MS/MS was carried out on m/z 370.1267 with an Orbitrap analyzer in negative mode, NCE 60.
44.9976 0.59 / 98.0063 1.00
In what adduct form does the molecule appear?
[M+HCOO]-
What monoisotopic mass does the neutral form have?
325.1283
Formula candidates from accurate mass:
C15H23N3OS2 (+0.7 ppm), C20H17F2NO (+2.1 ppm), C13H24ClNO6 (-2.2 ppm), C10H18F3N7S (-3.5 ppm), C12H21F2N3O3S (+4.1 ppm); 25 CHNOPSFCl formulas within 5 ppm
Candidate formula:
C15H23N3OS2
What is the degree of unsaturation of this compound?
6
What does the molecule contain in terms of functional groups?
tertiary amine; urea; thioether; piperidine; thiophene
Structure, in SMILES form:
O=C(NCC1CCN(C2CCSC2)CC1)Nc1cccs1
